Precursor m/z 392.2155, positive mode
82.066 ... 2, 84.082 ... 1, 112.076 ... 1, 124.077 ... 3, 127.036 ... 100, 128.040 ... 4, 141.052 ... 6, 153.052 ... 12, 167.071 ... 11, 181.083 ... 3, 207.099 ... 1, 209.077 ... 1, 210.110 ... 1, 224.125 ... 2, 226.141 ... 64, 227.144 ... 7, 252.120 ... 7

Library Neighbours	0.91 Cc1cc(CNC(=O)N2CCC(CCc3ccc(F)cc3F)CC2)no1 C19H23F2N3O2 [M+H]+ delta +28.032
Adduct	[M+H]+
Neutral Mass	391.2071
Candidate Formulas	C18H28F3N3O3 (-0.1 ppm), C21H27F2N3O2 (+2.8 ppm), C21H30FN3OS (-2.9 ppm), C19H35FNO2PS (-7.1 ppm); 62 CHNOPSFCl formulas within 10 ppm
Formula	C21H27F2N3O2
Smiles	Cc1noc(C)c1CCNC(=O)N1CCC(CCc2ccc(F)cc2F)CC1
Name	4-[2-(2,4-difluorophenyl)ethyl]-N-[2-(3,5-dimethyl-1,2-oxazol-4-yl)ethyl]piperidine-1-carboxamide
Instrument	Bruker timsTOF Pro 2
Collision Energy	40 eV
Ccs	196.4
